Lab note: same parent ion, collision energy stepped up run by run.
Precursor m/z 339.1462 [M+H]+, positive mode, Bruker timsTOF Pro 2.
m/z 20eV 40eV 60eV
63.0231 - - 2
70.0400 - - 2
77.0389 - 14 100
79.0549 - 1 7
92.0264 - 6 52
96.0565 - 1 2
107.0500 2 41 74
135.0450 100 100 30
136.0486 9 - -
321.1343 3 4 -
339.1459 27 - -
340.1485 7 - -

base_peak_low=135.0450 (C8H7O2+); base_peak_high=77.0389 (C6H5+)
Formula: C18H18N4O3
Name: 3-methoxy-N-{3-[2-(1H-1,2,4-triazol-1-yl)ethoxy]phenyl}benzamide
Smiles: COc1cccc(C(=O)Nc2cccc(OCCn3cncn3)c2)c1
